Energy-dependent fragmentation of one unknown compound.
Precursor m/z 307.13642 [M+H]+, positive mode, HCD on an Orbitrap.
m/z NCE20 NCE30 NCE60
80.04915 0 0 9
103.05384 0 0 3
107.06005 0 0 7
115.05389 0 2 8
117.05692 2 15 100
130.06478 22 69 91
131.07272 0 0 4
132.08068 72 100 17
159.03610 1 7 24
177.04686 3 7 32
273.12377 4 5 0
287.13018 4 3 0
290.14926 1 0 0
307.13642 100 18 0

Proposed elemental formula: C15H16F2N4O
Annotated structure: Cn1nc(C(=O)NC(c2cccnc2)C2CC2)cc1C(F)F
